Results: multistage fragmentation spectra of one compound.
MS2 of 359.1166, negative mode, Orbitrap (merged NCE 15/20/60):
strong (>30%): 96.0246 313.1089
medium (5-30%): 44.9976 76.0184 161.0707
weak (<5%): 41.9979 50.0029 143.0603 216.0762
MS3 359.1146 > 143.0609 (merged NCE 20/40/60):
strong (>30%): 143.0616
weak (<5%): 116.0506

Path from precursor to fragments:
C17H16FN4O4- -(C8H9FN2O4)-> C9H7N2-
1. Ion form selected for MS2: [M+HCOO]-
2. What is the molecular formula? C16H15FN4O2
3. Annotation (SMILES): O=C(NCc1cncc(N2CCCC2=O)c1)c1cncc(F)c1
4. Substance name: 5-fluoro-N-{[5-(2-oxopyrrolidin-1-yl)pyridin-3-yl]methyl}pyridine-3-carboxamide
